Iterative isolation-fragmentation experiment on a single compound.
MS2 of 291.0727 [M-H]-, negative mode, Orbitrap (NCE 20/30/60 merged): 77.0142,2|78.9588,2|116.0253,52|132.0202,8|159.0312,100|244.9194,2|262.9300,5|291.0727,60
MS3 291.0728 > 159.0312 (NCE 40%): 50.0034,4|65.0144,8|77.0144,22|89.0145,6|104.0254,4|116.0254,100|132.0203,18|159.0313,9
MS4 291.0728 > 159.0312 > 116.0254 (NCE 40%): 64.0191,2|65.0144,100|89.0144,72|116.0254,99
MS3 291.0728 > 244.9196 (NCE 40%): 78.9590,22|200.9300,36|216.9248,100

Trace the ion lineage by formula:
C12H11N4O5- -(C5H8O4)-> C7H3N4O- -(CHNO)-> C6H2N3-
Formula	C12H12N4O5
Class	Nucleosides, nucleotides, and analogues / Pyrrolopyrimidine nucleosides and nucleotides
Smiles	N#Cc1cn(C2OC(CO)C(O)C2O)c2nc[nH]c(=O)c12
Name	Jaspamycin
